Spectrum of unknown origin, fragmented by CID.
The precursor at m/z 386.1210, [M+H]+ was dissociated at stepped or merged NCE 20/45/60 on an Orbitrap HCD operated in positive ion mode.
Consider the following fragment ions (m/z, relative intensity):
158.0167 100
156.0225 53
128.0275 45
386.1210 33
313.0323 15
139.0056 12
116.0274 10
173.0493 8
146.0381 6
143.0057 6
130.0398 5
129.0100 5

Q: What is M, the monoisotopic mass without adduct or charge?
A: 385.1139
Q: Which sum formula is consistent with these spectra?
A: C16H21ClFN5OS
Q: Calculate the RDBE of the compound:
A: 8
Q: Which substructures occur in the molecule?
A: amide; thioether; benzene ring; aryl fluoride; aryl chloride
Q: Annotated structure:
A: Cc1nnc(SCC(=O)NC(C)(C)C)n1NCc1c(F)cccc1Cl
Q: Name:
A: N-(tert-butyl)-2-({4-[(2-chloro-6-fluorobenzyl)amino]-5-methyl-4H-1,2,4-triazol-3-yl}sulfanyl)acetamide
